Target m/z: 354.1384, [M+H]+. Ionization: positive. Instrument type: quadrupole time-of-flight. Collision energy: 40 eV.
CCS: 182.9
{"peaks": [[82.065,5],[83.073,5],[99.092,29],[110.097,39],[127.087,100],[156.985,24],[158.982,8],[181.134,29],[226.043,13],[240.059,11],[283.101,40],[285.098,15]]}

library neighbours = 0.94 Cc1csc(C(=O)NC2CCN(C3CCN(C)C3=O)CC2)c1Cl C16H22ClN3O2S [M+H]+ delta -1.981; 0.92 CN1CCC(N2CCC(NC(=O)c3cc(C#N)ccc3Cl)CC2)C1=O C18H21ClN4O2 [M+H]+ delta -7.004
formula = C17H21ClFN3O2
fragments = 283.101 C14H17ClFN2O+, 181.134 C10H17N2O+, 127.087 C6H11N2O+, 110.097 C7H12N+, 99.092 C5H11N2+
rdbe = 8
groups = amide; lactam; tertiary amine; benzene ring; piperidine; aryl fluoride; aryl chloride
smiles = c1(F)cc(Cl)ccc1C(=O)NC1CCN(C2CCN(C)C2=O)CC1
